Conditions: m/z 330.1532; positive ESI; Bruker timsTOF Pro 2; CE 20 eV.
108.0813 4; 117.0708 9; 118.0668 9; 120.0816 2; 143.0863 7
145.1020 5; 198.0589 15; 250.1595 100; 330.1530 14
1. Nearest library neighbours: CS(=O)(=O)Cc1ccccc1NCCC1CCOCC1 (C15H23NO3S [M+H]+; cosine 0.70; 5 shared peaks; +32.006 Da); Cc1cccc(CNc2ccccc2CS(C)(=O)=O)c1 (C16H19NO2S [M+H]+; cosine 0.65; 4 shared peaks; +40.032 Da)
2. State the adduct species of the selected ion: [M+H]+
3. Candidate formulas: C19H23NO2S (+3.0 ppm), C9H21F2N7O2S (+4.2 ppm), C14H23F4NOS (+6.9 ppm), C16H27NO2S2 (-7.3 ppm), C15H27Cl2F2N (-8.9 ppm); 42 CHNOPSFCl formulas within 10 ppm
4. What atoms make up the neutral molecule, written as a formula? C19H23NO2S
5. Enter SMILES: CS(=O)(=O)Cc1ccccc1NCCC1CC1c1ccccc1
6. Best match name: rac-2-(methanesulfonylmethyl)-N-{2-[(1R,2S)-2-phenylcyclopropyl]ethyl}aniline
